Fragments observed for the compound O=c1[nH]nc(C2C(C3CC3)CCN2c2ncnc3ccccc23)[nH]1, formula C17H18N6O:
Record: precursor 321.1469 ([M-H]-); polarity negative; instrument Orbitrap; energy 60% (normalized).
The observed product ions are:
-----
41.9981/70
98.0354/15
104.0374/3
117.0453/39
143.0609/7
144.0561/100
164.0822/7
170.0718/2
-----
